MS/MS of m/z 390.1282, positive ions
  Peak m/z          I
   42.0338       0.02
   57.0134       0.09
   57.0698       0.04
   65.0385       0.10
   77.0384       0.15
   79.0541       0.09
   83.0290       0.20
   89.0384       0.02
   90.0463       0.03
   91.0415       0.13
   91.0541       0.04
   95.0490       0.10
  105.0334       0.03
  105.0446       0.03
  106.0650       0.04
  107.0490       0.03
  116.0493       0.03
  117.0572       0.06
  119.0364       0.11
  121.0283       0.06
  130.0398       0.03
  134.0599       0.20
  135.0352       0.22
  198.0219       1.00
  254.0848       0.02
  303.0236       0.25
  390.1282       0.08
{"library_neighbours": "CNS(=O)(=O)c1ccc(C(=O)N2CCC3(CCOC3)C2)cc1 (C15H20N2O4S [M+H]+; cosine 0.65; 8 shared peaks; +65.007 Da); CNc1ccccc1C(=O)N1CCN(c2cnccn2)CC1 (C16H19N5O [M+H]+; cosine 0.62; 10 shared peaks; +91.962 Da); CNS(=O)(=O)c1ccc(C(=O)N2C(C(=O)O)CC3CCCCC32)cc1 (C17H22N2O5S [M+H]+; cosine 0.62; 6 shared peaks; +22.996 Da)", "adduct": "[M+H]+", "formula": "C19H20FN3O3S", "diagnostic_ions": "77.0384 = phenyl, 57.0698 = butyl cation", "groups": "sulfonamide, benzene ring, aryl fluoride", "smiles": "CCCCN(C)S(=O)(=O)c1ccccc1-c1nc(-c2ccc(F)cc2)no1", "name": "N-BUTYL-2-[3-(4-FLUOROPHENYL)-1,2,4-OXADIAZOL-5-YL]-N-METHYLBENZENE-1-SULFONAMIDE", "instrument": "Orbitrap ID-X, MSn scans merged into one pseudo-MS2", "collision_energy": "merged NCE 20/30/40/60"}
